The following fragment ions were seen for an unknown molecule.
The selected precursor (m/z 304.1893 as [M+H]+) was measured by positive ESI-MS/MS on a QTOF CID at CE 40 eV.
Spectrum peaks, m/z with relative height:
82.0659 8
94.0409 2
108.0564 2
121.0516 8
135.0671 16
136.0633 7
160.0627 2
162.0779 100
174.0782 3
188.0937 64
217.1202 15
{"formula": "C14H21N7O", "groups": "amide, tertiary amine, aniline nitrogen, piperazine", "smiles": "c12nncn1ccnc2N1CCN(CC(=O)NC(C)C)CC1", "name": "N-(propan-2-yl)-2-(4-{[1,2,4]triazolo[4,3-a]pyrazin-8-yl}piperazin-1-yl)acetamide"}
